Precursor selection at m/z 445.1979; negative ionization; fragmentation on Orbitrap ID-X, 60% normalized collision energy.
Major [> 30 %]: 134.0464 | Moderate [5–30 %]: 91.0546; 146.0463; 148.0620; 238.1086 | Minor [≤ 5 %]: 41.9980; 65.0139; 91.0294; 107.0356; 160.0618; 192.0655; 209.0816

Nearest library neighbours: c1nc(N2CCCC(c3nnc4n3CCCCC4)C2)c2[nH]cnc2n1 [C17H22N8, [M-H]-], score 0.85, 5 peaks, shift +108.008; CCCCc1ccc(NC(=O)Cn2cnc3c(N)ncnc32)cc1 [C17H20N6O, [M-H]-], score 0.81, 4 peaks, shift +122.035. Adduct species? [M-H]-. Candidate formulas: C22H33F3N2S2 (+3.3 ppm), C24H26N6O3 (-3.3 ppm), C16H28ClFN10O2 (-3.9 ppm), C21H35ClF4OS (+4.1 ppm), C18H31ClF4N4O2 (-4.5 ppm); 84 CHNOPSFCl formulas within 5 ppm. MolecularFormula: C24H26N6O3. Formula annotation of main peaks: 238.1086 C13H12N5-; 148.0620 C6H6N5-; 146.0463 C6H4N5-; 134.0464 C5H4N5-; 91.0546 C7H7-. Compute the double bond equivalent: 15. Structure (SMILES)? C(Cc1ccccc1)Nc1ncnc2c1cnn2CCNC(=O)c1cc(OC)cc(OC)c1.
